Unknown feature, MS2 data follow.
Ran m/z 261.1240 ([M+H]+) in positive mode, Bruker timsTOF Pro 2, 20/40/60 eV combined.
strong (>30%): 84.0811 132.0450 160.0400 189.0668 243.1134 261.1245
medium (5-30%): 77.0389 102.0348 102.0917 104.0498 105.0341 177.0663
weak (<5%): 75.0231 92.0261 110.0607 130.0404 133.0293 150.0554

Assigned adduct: [M+H]+. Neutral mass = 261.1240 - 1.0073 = 260.1167 Da.
Considering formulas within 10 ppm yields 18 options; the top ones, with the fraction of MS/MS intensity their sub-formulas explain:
C6H18ClFN6O2 +1.3 ppm, 49%
C14H16N2O3 +2.4 ppm, 95%
C9H17ClN6O +5.7 ppm, 71%
C8H17N6O2P +6.4 ppm, 81%
C7H13FN8O2 +8.4 ppm, 75%
The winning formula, C14H16N2O3, shows a +2.4 ppm deviation and RDBE 8.
Taking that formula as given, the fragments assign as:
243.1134 C14H15N2O2+, loss of water (H2O)
189.0668 C10H9N2O2+, loss of C4H8O
160.0400 C9H6NO2+, loss of C5H11NO
132.0450 C8H6NO+, loss of C6H11NO2
104.0498 C7H6N+, loss of C7H11NO3
84.0811 C5H10N+, loss of C9H7NO3; tetrahydropyridinium (piperidine type)
77.0389 C6H5+, loss of C8H12N2O3; phenyl
For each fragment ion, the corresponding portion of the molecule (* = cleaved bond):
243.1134 *C1CCN(C(=O)Cc2noc3ccccc23)CC1
160.0400 *C(=O)Cc1noc2ccccc12
132.0450 *Cc1noc2ccccc12
84.0811 *C1CCN(*)CC1
With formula C14H16N2O3, the structure that explains the spectrum is O=C(Cc1noc2ccccc12)N1CCC(O)CC1.
